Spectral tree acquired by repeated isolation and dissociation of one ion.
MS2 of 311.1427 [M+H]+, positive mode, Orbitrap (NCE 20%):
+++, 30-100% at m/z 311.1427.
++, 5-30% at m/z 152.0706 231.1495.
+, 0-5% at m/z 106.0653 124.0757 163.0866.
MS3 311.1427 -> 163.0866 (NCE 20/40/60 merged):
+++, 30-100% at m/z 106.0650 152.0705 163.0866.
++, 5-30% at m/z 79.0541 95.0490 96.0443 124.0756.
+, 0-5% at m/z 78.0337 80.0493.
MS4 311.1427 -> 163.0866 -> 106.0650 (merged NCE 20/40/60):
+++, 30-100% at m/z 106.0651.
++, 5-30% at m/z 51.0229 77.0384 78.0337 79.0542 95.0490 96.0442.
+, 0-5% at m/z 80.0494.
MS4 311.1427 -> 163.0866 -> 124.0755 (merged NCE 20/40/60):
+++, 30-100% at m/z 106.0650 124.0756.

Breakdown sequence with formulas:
C15H23N2O3S+ -(C6H12O2S)-> C9H11N2O+ -(C2H3NO)-> C7H8N+
C15H23N2O3S+ -(C6H12O2S)-> C9H11N2O+ -(C2HN)-> C7H10NO+
Composition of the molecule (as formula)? C15H22N2O3S. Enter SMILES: O=S(C)(=O)C1CCCN(C(=O)c2ncccc2CC)CC1.
